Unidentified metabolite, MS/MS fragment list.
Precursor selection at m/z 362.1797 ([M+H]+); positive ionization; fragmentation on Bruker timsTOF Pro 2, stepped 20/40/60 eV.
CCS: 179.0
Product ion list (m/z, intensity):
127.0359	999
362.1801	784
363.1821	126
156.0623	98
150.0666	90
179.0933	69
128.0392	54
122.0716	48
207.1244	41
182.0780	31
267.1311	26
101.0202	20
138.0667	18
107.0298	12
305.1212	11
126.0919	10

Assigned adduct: [M+H]+. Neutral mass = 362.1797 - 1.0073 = 361.1724 Da.
Of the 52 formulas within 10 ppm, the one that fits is C18H21F2N5O (+2.8 ppm, RDBE 10).
Interpretation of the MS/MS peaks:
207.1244 C10H15N4O+, loss of C8H7F2N
182.0780 C10H10F2N+, loss of C8H12N4O
179.0933 C8H11N4O+, loss of C10H11F2N
156.0623 C8H8F2N+, loss of C10H14N4O
150.0666 C7H8N3O+, loss of C11H14F2N2
127.0359 C7H5F2+, loss of C11H17N5O
122.0716 C6H8N3+, loss of C12H14F2N2O
Possible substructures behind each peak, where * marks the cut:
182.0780 *C1CN(Cc2ccc(F)c(F)c2)C1
179.0933 *CNC(=O)C1CCc2nncn2C1
150.0666 *C(=O)C1CCc2nncn2C1
127.0359 *Cc1ccc(F)c(F)c1
These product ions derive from O=C(NCC1CN(Cc2ccc(F)c(F)c2)C1)C1CCc2nncn2C1, molecular formula C18H21F2N5O.
